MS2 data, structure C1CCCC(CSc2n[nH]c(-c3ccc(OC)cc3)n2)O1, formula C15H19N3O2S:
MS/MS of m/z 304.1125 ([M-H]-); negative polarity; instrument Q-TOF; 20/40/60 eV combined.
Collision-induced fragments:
118.030 907
130.030 45
162.002 262
177.025 43
191.016 68
205.031 288
206.039 116 C9H8N3OS-
289.090 187 C14H15N3O2S-
304.113 999 C15H18N3O2S-
CCS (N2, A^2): 179.4
